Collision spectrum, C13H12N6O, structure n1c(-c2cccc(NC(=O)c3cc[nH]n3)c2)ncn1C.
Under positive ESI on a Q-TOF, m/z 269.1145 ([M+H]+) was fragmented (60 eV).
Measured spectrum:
         M/Z    rel. int.   Annotation
      90.034          4.6       C6H4N+
      92.050         10.3       C6H6N+
      95.024        100.0     C4H3N2O+
     118.053          4.7
     119.060         10.9
     131.061          4.6
     134.072          6.1
     175.098          5.1     C9H11N4+
CCS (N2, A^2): 166.1
